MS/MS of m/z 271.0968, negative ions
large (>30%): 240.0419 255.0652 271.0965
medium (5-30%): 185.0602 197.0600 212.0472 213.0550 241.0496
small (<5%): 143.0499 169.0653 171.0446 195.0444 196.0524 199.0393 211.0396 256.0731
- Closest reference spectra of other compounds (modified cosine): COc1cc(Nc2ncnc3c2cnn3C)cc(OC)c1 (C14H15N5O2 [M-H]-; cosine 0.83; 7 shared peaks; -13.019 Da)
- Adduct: [M-H]-
- Formulas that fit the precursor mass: C11H17ClN4O2 (+0.3 ppm), C8H20N2O6S (-0.5 ppm), C14H18F2OS (-2.1 ppm), C16H16O4 (-2.9 ppm), C9H21FN2O2S2 (+4.5 ppm); 13 CHNOPSFCl formulas within 5 ppm
- Composition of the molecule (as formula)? C16H16O4
- Give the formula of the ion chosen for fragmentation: C16H15O4-
- The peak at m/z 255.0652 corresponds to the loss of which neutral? CH4
- Superclass/class: Stilbenes
- Predicted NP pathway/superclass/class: Shikimates and Phenylpropanoids / Stilbenoids / Monomeric stilbenes
- Can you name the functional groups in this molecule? phenol; methoxy; benzene ring
- Assigned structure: c1(OC)cc(C=Cc2ccc(O)c(O)c2)cc(OC)c1
- Which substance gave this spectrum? 3'-Hydroxypterostilbene
- Instrument: Orbitrap ID-X
- CE: NCE 20/45/60 merged
